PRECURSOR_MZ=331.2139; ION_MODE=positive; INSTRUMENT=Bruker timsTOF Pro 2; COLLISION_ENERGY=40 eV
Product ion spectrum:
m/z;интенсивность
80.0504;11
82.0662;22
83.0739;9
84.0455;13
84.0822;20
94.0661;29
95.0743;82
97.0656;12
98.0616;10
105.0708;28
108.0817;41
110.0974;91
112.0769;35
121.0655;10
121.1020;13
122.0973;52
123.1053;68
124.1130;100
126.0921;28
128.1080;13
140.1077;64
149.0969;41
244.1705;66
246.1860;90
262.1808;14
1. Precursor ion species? [M+H]+
2. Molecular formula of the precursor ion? C18H27N4O2+
3. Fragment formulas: 246.1860 C16H24NO+; 124.1130 C8H14N+; 110.0974 C7H12N+
4. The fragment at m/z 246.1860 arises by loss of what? C2H3N3O
5. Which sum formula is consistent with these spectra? C18H26N4O2
6. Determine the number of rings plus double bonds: 8
7. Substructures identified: alcohol; tertiary amine; benzene ring; piperidine
8. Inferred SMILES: Cc1ccc(C)c(OCCN2CCCC(O)(Cn3ccnn3)C2)c1
